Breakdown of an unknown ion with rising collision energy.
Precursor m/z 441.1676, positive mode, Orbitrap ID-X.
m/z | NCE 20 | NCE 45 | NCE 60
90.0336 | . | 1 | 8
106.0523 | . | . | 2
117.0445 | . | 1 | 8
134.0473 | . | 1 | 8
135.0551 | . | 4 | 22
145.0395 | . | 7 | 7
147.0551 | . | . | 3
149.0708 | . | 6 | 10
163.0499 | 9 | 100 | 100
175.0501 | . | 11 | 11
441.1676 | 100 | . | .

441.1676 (C24H21N6O3+) rules the low-energy spectrum, and 163.0499 (C8H7N2O2+) rules the high-energy one.
1. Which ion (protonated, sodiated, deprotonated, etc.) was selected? [M+H]+
2. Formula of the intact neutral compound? C24H20N6O3
3. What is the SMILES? COc1ccn2c(C(=O)Nc3ccc(NC(=O)c4cc5ccccn5n4)cc3C)cnc2c1
